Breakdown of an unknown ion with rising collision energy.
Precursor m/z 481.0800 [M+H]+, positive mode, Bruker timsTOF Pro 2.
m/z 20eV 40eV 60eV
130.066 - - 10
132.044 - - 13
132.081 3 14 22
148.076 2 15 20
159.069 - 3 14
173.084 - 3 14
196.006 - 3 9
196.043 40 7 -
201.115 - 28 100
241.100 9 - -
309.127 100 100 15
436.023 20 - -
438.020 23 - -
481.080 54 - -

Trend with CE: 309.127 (C15H21N2O3S+) dominant early, 201.115 (C13H15NO+) dominant late.
fragments	436.023 C19H19BrNO4S+; 309.127 C15H21N2O3S+; 201.115 C13H15NO+; 196.043 C9H10NO2S+; 173.084 C11H11NO+; 159.069 C10H9NO+; 148.076 C9H10NO+; 132.081 C9H10N+
formula	C21H25BrN2O4S
smiles	CN(C)S(=O)(=O)c1ccc2c(c1)CCCN2C(=O)CCCOc1ccc(Br)cc1
